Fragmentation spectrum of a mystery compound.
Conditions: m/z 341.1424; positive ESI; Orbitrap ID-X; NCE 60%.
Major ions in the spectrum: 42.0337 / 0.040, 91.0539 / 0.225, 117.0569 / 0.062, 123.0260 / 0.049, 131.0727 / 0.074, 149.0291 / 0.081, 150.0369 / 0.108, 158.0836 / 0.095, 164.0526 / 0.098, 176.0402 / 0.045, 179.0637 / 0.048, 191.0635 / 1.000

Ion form [M+H]+; neutral M computed as 341.1424 - 1.0073 = 340.1351.
Accurate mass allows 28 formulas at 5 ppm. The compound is C18H20N4OS (-1.9 ppm, 11 rings plus double bonds).
Which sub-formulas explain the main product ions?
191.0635 C10H11N2S+, loss of C8H10N2O
179.0637 C9H11N2S+, loss of C9H10N2O
176.0402 C9H8N2S+, loss of C9H13N2O
158.0836 C10H10N2+, loss of C8H11N2OS
117.0569 C8H7N+, loss of C10H14N3OS
91.0539 C7H7+, loss of C11H14N4OS; benzyl/tropylium
42.0337 C2H4N+, loss of C16H17N3OS
Putative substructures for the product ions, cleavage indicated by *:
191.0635 *CCc1ccc(-c2cnn(C)c2)s1
179.0637 *Cc1ccc(-c2cnn(C)c2)s1
176.0402 *Cc1ccc(-c2cnn(C)c2)s1
91.0539 *Cc1ccccc1
Hence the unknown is Cn1cc(-c2ccc(CCNC(=O)NCc3ccccc3)s2)cn1, corresponding to C18H20N4OS.
